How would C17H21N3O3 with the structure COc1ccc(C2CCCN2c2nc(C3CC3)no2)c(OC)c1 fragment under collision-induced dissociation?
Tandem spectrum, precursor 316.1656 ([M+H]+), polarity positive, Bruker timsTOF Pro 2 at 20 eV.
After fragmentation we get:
109.0402 45 C5H5N2O+
178.0982 100 C9H12N3O+
191.1073 7 C12H15O2+
316.1658 3 C17H22N3O3+
